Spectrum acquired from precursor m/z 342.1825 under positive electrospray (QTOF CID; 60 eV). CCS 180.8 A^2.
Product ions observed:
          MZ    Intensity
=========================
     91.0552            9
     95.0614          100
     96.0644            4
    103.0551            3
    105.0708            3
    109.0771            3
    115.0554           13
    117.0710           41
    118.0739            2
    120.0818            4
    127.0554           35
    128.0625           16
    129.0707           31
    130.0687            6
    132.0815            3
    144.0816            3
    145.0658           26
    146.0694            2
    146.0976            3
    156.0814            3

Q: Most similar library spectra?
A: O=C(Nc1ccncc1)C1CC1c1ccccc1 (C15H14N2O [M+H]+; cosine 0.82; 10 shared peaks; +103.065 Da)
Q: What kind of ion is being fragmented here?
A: [M+H]+
Q: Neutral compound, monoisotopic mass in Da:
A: 341.1739
Q: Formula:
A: C19H23N3O3
Q: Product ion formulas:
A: 145.0658 C10H9O+; 129.0707 C10H9+; 127.0554 C10H7+; 117.0710 C9H9+; 95.0614 C5H7N2+
Q: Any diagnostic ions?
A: 91.0552 = benzyl/tropylium
Q: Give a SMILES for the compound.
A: COC(=O)C1CN(C(=O)CCc2cnn(C)c2)CC1c1ccccc1
